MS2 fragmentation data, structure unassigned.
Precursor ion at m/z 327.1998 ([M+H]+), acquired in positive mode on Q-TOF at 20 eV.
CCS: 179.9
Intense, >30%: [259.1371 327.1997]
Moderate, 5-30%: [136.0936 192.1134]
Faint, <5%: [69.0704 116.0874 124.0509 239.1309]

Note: [M+H]+ assumed; M = 327.1998 - 1.0073 = 326.1925 Da.
Entry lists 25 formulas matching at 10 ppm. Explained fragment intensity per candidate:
C18H28ClFN2 +0.1 ppm, 76%
C16H24F2N4O +2.2 ppm, 100%
C16H32F2S2 +3.6 ppm, 75%
m/z 192.1134 fits C16H24F2N4O (as C10H14N3O+) and rules out C18H28ClFN2.
Fragment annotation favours C16H24F2N4O, with a +2.2 ppm error and RDBE of 6.
Formulas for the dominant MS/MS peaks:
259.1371 C11H17F2N4O+, loss of C5H8
192.1134 C10H14N3O+, loss of C6H11F2N
136.0936 C6H12F2N+, loss of C10H13N3O
124.0509 C5H6N3O+, loss of C11H19F2N
Conclusion: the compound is Cc1cc(NC(=O)N2CCCC(F)(F)CC2)nn1C(C)C1CC1, formula C16H24F2N4O.
WARNING: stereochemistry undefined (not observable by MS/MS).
